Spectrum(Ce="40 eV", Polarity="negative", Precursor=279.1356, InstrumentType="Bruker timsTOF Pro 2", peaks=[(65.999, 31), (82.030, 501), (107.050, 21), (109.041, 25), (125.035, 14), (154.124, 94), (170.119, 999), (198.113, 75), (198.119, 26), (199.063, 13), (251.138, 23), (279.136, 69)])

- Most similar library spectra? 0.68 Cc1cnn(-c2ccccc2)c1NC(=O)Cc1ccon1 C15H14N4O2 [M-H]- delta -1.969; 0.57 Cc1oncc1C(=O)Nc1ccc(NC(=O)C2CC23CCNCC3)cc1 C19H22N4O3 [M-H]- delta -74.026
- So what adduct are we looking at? [M-H]-
- Neutral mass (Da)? 280.1423
- Possible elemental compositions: C14H20N2O4 (+2.0 ppm), C17H19F3 (-3.6 ppm), C12H25FN2S2 (-5.1 ppm), C13H23F2O2P (+8.9 ppm), C14H21ClN4 (-9.3 ppm); 18 CHNOPSFCl formulas within 10 ppm
- Anyone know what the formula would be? C14H20N2O4
- Composition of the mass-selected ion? C14H19N2O4-
- MS2 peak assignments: 198.113 C10H16NO3-, 170.119 C9H16NO2-, 154.124 C9H16NO-, 82.030 C4H4NO-, 65.999 C3NO-
- Elucidated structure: Cc1ocnc1C(=O)N1CCCC(C(C)(C)C(=O)O)C1
